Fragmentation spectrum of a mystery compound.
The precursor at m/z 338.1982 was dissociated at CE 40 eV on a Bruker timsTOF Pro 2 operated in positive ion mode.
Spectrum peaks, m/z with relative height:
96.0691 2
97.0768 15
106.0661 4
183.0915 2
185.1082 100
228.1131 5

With [M+H]+ as the ion type, we get M = 338.1982 - 1.0073 = 337.1909.
23 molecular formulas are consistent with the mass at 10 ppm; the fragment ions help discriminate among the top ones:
C16H24FN5O2 -1.4 ppm, 94%
C19H23N5O +2.0 ppm, 100%
C11H27N7O3S +3.9 ppm, 97%
Rather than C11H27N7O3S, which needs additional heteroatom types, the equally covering C19H23N5O is selected (+2.0 ppm, RDBE 11).
Peak-by-peak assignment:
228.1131 C13H14N3O+, loss of C6H10N2
185.1082 C12H13N2+, loss of C7H11N3O
106.0661 C7H8N+, loss of C12H16N4O
97.0768 C5H9N2+, loss of C14H15N3O
Bond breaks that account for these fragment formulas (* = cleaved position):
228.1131 *C(=O)NC(Cc1nccn1C)c1ccccc1
185.1082 *C(Cc1nccn1C)c1ccccc1
106.0661 *NC(*)c1ccccc1
97.0768 *Cc1nccn1C
With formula C19H23N5O, the structure that explains the spectrum is Cn1ccnc1CC(NC(=O)NCCn1cccc1)c1ccccc1.
